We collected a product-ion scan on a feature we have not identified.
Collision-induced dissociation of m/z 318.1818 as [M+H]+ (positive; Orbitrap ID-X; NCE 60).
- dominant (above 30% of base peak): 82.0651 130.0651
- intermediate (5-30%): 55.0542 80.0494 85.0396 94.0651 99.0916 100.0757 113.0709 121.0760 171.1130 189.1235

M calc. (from [M+H]+): 318.1818 - 1.0073 = 317.1745 Da
Even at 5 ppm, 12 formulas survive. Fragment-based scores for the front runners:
C10H23N9OS -0.3 ppm, 53%
C14H24FN3O4 -1.8 ppm, 63%
C17H23N3O3 +1.8 ppm, 100%
C17H23N3O3 explains the most fragment signal, so it is taken as the formula (+1.8 ppm, 8 rings plus double bonds).
Breaking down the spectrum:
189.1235 C8H17N2O3+, loss of C9H7N
171.1130 C8H15N2O2+, loss of C9H9NO
130.0651 C9H8N+, loss of C8H16N2O3; indolylmethyl (quinolinium)
82.0651 C5H8N+, loss of C12H16N2O3
55.0542 C4H7+, loss of C13H17N3O3
Product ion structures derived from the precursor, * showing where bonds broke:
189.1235 *N1CC(NC(=O)COC)CC1CO
130.0651 *Cc1c[nH]c2ccccc12
Compound: COCC(=O)NC1CC(CO)N(Cc2c[nH]c3ccccc23)C1; Formula: C17H23N3O3
The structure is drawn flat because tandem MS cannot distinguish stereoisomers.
